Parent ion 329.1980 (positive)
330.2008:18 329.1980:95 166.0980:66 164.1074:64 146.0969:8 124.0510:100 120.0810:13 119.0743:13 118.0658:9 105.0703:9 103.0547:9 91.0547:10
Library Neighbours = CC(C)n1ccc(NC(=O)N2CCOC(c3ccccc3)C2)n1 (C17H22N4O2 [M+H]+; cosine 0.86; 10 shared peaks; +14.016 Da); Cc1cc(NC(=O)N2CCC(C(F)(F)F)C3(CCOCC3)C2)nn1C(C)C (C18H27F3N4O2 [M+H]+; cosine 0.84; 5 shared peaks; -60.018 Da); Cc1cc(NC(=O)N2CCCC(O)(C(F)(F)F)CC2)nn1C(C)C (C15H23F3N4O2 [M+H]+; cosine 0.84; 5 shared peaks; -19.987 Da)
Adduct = [M+H]+
Neutral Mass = 328.1899
Formula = C18H24N4O2
Fragments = 166.0980 C8H12N3O+; 164.1074 C10H14NO+; 124.0510 C5H6N3O+
Diagnostic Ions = 91.0547 = benzyl/tropylium
Smiles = Cc1cc(NC(=O)N2CCOC(c3ccccc3)C2)nn1C(C)C
Instrument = Bruker timsTOF Pro 2
Collision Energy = 20/40/60 eV combined
Ccs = 187.2
